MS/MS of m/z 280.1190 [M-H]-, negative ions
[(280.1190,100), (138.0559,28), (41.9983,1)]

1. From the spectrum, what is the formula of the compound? C14H19NO5
2. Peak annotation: 138.0559 C7H8NO2-
3. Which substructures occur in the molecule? carboxylic acid; amide; furan
4. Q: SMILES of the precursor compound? Cc1cc(C(=O)NCC2(C(=O)O)CCOCC2)c(C)o1
5. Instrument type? Orbitrap ID-X
6. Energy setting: NCE 20%
